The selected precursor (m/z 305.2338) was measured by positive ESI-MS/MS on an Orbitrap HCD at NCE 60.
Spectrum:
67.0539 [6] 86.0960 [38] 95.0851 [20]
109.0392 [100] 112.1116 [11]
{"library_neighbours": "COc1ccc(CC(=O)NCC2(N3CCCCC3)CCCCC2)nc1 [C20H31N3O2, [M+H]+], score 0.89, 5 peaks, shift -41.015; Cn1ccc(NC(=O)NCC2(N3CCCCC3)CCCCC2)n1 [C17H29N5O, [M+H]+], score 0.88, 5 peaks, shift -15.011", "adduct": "[M+H]+", "formula": "C17H28N4O", "fragments": "112.1116 C7H14N+, 109.0392 C5H5N2O+, 95.0851 C7H11+, 86.0960 C5H12N+, 67.0539 C5H7+", "smiles": "Cc1[nH]ncc1C(=O)NCC1(N2CCCCC2)CCCCC1"}
